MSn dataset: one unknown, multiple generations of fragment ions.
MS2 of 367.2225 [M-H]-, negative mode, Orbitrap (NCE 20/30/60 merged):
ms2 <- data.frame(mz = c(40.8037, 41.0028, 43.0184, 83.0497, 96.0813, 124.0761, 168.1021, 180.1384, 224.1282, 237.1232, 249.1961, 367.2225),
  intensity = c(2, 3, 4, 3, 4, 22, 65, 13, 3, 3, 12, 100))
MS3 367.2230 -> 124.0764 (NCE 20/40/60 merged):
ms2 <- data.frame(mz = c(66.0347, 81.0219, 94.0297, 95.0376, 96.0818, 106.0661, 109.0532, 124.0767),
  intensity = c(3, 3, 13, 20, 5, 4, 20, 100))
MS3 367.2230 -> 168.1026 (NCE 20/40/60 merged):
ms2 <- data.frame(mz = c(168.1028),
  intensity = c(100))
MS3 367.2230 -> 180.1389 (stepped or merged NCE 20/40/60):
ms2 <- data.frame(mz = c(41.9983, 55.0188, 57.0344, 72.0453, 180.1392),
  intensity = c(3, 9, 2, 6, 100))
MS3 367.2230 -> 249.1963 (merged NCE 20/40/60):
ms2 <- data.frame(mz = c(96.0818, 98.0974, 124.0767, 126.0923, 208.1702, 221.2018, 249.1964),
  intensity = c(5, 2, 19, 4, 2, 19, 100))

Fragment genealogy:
C19H31N2O5- -(C12H21NO4)-> C7H10NO-
C19H31N2O5- -(C10H17NO3)-> C9H14NO2-
C19H31N2O5- -(C8H13NO4)-> C11H18NO-
C19H31N2O5- -(C4H6O4)-> C15H25N2O-
{"formula": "C19H32N2O5", "name": "Perindopril", "smiles": "O=C(O)C1CC2CCCCC2N1C(=O)C(C)NC(CCC)C(=O)OCC"}
